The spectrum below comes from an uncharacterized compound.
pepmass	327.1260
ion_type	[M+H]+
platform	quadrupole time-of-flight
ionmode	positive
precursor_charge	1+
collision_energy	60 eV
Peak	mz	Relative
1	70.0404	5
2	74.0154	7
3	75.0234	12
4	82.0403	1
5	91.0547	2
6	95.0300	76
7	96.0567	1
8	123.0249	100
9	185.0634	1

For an [M+H]+ ion, the uncharged species has mass 327.1260 - 1.0073 = 326.1187 Da.
Taking C17H15FN4O2 from the 55 candidates at 10 ppm (+2.5 ppm error, RDBE 12).
Reading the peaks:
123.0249 C7H4FO+, loss of C10H12N4O
95.0300 C6H4F+, loss of C11H12N4O2
75.0234 C6H3+, loss of C11H13FN4O2
70.0404 C2H4N3+, loss of C15H12FNO2
Rough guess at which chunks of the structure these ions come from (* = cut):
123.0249 *C(=O)c1ccccc1F
95.0300 *c1ccccc1F
70.0404 *n1cncn1
Output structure O=C(Nc1cccc(OCCn2cncn2)c1)c1ccccc1F, formula C17H15FN4O2.
